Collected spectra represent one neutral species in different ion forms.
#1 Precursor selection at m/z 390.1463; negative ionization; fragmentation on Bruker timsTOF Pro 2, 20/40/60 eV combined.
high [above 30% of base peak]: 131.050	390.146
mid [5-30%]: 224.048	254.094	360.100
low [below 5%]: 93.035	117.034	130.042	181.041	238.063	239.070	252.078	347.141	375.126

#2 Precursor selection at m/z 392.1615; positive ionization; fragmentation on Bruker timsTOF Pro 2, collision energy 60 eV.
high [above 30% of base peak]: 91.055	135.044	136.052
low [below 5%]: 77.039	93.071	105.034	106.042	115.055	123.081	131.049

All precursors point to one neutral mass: 391.1536 from 390.1463 as [M-H]-, 391.1542 from 392.1615 as [M+H]+.
Composition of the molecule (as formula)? C22H21N3O4. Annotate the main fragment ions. from the [M-H]- precursor, 360.100 C20H14N3O4-; 254.094 C14H12N3O2-; 224.048 C12H6N3O2-; 181.041 C11H5N2O-; 131.050 C9H7O-. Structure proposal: COc1cccc(Cn2nccc2NC(=O)C2=Cc3ccccc3OC2)c1OC.
